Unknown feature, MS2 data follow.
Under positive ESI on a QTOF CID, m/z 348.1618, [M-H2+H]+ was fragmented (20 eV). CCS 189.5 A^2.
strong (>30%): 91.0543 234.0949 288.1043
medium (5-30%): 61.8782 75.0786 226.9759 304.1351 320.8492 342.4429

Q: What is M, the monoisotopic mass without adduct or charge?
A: 349.1712
Q: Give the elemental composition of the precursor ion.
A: C19H26NO3S+
Q: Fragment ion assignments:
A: 304.1351 C17H22NO2S+, 288.1043 C16H18NO2S+, 234.0949 C13H16NOS+, 91.0543 C7H7+
Q: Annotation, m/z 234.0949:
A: C13H16NOS+
Q: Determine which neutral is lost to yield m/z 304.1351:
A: C2H4O
Q: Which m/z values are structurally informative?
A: 91.0543 = benzyl/tropylium
Q: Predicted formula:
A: C19H27NO3S
Q: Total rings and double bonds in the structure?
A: 7
Q: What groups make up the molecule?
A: amide, sulfone, benzene ring, pyrrolidine
Q: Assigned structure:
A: CC1(C)CC(c2ccccc2)N(C(=O)CC2CCCS(=O)(=O)C2)C1
